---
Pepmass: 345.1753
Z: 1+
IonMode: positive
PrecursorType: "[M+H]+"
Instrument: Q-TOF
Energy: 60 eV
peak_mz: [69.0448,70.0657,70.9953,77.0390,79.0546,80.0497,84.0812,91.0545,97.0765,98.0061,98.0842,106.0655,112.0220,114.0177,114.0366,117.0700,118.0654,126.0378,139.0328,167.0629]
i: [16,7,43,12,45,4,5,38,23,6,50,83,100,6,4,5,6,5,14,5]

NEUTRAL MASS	344.1671
PRECURSOR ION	C18H25N4OS+
FRAGMENTS	139.0328 C6H7N2S+, 112.0220 C5H6NS+, 106.0655 C7H8N+, 98.0842 C5H10N2+, 97.0765 C5H9N2+, 91.0545 C7H7+, 79.0546 C6H7+, 69.0448 C3H5N2+
DIAGNOSTIC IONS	91.0545 = benzyl/tropylium, 77.0390 = phenyl
FORMULA	C18H24N4OS
RDBE	9
GROUPS	amide, primary amine, tertiary amine, benzene ring, thiazole
SMILES	Cc1nc(CN2CCCN(C(=O)C(N)c3ccccc3)CC2)cs1
